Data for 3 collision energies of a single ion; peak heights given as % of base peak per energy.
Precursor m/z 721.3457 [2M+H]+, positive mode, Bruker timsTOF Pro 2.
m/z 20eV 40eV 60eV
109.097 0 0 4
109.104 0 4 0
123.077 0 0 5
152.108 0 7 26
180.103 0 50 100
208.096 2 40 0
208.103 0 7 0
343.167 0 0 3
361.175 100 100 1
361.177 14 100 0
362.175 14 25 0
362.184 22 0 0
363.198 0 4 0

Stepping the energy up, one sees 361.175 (C19H25N2O5+) lose its lead to 180.103 (C10H14NO2+).
Major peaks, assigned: 361.177 C19H25N2O5+, 361.175 C19H25N2O5+, 208.096 C11H14NO3+, 180.103 C10H14NO2+, 152.108 C9H14NO+
Which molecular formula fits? C19H24N2O5
Known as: N-(3,5-dimethoxyphenyl)-2-{1,3-dioxo-2-azaspiro[4.5]decan-2-yl}acetamide
Resolved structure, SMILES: COc1cc(NC(=O)CN2C(=O)CC3(CCCCC3)C2=O)cc(OC)c1
